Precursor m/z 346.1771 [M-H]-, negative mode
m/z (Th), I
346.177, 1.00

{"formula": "C18H25N3O4", "instrument": "Orbitrap ID-X", "collision_energy": "NCE 20%"}
